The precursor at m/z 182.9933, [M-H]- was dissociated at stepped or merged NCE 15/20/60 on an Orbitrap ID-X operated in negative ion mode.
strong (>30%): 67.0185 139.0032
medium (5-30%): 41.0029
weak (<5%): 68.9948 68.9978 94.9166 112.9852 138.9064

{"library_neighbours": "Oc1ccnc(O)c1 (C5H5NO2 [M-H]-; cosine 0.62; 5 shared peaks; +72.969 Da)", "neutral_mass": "184.0008", "candidate_formulas": "C5H6F2O3S (0.0 ppm), C7H4O6 (-1.1 ppm)", "formula": "C7H4O6", "precursor_ion": "C7H3O6-", "smiles": "O=C(O)c1cc(=O)cc(C(=O)O)o1", "name": "Chelidonic acid", "reported_from": "Chelidonium majus"}
